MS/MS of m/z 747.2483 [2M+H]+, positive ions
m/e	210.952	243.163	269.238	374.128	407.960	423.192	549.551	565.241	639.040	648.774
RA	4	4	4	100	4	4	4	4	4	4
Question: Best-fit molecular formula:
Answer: C17H19N5O3S
Question: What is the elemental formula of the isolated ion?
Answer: C34H39N10O6S2+
Question: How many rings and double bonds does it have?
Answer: 11
Question: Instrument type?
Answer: Bruker timsTOF Pro 2
Question: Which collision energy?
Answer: 20 eV
Question: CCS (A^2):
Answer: 220.7
